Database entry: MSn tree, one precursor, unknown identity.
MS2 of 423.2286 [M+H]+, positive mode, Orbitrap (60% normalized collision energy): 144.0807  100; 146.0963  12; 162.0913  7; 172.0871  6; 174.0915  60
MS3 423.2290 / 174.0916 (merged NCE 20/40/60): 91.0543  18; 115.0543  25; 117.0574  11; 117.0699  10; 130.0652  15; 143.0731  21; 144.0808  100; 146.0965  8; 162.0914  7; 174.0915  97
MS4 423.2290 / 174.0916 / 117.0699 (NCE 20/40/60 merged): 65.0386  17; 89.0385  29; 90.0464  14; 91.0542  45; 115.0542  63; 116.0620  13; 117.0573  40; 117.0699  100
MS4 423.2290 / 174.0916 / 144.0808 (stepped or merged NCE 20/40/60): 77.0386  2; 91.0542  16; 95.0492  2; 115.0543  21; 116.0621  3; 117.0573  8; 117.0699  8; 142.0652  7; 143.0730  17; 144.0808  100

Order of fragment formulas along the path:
C25H31N2O4+, minus C14H19NO3 gives C11H12NO+, minus C2H3NO gives C9H9+
C25H31N2O4+, minus C14H19NO3 gives C11H12NO+, minus CH2O gives C10H10N+
Suggest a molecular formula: C25H30N2O4. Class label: Piperidines / Phenylpiperidines. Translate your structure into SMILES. COc1cc(C)c2[nH]ccc2c1CN1CCC(OCC)CC1c1ccc(C(=O)O)cc1. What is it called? Iptacopan.
